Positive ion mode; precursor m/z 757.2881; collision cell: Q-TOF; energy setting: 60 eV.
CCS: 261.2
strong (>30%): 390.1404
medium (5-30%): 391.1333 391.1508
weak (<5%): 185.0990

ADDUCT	[2M+Na]+
FORMULA	C18H20F3N3O2
